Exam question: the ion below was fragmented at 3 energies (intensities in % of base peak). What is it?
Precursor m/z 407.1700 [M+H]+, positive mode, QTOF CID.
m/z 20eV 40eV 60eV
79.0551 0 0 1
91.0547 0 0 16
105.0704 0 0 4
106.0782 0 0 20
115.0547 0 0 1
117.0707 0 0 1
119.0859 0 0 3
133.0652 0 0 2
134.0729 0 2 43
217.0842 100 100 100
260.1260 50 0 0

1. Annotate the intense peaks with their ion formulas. 260.1260 C13H17F3NO+, 217.0842 C11H12F3O+, 91.0547 C7H7+
2. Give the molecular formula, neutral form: C20H21F3N4O2
3. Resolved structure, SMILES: Cc1cc(CN(C)Cc2nc(-c3ccccn3)no2)cc(C)c1OCC(F)(F)F
